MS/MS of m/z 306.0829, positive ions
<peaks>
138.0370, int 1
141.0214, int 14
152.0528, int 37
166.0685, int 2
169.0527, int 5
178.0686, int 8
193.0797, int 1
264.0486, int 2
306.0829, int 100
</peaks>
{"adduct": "[M+H]+", "formula": "C15H16ClN3S", "fragments": "178.0686 C10H12NS+; 169.0527 C8H10ClN2+; 152.0528 C8H10NS+; 141.0214 C6H6ClN2+", "smiles": "C1C(N2CCc3sccc3C2)CN1c1ccncc1Cl", "instrument": "Orbitrap ID-X", "collision_energy": "20% (normalized)"}
